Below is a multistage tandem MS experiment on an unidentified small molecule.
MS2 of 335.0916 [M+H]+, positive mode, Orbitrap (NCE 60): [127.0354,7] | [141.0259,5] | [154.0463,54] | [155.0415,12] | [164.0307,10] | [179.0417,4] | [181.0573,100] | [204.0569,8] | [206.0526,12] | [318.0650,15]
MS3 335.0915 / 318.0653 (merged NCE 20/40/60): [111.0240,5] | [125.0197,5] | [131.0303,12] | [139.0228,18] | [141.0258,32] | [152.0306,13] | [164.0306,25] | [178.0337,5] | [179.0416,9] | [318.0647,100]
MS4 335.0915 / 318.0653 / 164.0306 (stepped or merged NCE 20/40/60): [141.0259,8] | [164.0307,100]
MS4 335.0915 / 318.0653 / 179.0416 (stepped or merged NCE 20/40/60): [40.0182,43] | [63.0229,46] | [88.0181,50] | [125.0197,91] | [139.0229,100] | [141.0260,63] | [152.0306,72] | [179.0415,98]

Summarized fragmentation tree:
C16H11F4N4+, minus H3N gives C16H8F4N3+
Top-ranked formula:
C16H10F4N4
What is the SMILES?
Fc1cc(F)cc(Nc2ccnc(Nc3cc(F)cc(F)c3)n2)c1
